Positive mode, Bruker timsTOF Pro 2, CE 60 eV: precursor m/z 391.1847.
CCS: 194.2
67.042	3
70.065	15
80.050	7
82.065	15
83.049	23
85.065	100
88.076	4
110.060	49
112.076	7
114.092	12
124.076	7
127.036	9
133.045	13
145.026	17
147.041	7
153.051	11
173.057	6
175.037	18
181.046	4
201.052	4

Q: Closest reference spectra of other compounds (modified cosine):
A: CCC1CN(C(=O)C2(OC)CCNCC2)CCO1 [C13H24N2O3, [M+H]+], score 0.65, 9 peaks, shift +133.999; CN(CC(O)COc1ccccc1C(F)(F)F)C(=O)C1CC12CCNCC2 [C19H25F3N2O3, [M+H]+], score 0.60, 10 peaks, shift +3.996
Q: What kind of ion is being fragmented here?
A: [M+H]+
Q: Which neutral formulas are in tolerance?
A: C21H27FN2O2S (-0.8 ppm), C18H25F3N2O4 (+2.0 ppm), C14H27FN8S2 (-2.5 ppm), C20H26N2O6 (-4.3 ppm), C13H24ClFN10O (-8.4 ppm); 102 CHNOPSFCl formulas within 10 ppm
Q: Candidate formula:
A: C18H25F3N2O4
Q: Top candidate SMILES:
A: COC1(C(=O)N(C)CC(O)COc2ccc(C(F)(F)F)cc2)CCNCC1
